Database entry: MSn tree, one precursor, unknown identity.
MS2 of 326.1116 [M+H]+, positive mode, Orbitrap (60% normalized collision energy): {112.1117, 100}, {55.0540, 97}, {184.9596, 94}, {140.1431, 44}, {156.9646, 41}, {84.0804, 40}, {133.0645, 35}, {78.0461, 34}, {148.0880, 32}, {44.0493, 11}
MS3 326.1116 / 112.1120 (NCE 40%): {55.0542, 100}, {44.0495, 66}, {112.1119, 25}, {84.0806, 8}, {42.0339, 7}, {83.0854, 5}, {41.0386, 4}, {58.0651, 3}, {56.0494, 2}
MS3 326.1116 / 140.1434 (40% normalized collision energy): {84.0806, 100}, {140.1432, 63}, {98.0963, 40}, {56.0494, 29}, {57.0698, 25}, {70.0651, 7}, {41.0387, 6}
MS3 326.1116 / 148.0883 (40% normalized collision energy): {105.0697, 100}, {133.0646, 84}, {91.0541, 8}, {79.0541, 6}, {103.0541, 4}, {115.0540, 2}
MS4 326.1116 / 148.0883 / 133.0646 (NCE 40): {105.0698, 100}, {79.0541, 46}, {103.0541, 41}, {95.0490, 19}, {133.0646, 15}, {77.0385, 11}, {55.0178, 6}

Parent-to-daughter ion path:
C16H25BrNO+, minus C9H11BrO gives C7H14N+
C16H25BrNO+, minus C7H7BrO gives C9H18N+
C16H25BrNO+, minus C6H13BrN gives C10H12O+, minus CH3 gives C9H9O+
FORMULA: C16H24BrNO
SMILES: CC1CCCCN1CCCCOc1ccccc1Br
